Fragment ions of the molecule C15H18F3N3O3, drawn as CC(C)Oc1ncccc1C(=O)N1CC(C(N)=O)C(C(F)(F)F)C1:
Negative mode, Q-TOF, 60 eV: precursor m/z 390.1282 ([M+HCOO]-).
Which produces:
Big peaks, > 30 %: [92.0133 [C5H2NO-]	94.0284 [C5H4NO-]	121.0398 [C6H5N2O-]	196.0519 [C11H6N3O-]]
Mid-size peaks, 5–30 %: [112.0194	119.0248 [C6H3N2O-]	122.0248 [C6H4NO2-]	132.0271 [C5H4F2NO-]	137.0354 [C6H5N2O2-]	169.0401	170.0489	183.0449	198.0429	198.0661 [C11H8N3O-]]
Small peaks, ≤ 5 %: [116.0480	197.0300]
Ion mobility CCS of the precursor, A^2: 192.9
